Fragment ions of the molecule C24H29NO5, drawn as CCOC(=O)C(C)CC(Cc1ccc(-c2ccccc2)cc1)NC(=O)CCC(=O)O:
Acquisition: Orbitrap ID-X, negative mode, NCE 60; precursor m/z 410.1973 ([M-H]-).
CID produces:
41.9980	9
55.0184	9
70.0293	5
72.0449	7
96.0450	2
98.0242	41
99.0082	32
167.0860	100
